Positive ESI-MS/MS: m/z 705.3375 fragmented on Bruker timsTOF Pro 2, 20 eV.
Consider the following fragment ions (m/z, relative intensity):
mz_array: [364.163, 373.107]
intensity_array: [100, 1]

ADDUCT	[2M+Na]+
FORMULA	C19H23N3O3
